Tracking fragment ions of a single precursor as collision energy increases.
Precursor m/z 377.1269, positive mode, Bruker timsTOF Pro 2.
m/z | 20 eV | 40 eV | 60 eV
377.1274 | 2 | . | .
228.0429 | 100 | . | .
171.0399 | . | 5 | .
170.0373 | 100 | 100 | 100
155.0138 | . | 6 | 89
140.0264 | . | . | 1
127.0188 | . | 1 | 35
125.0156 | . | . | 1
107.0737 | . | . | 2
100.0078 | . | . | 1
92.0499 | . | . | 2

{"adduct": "[M+H]+", "formula": "C19H21ClN2O4", "smiles": "c1(OCC(N)=O)c(Cl)cc(CNC2COc3ccccc3C2)cc1OC"}
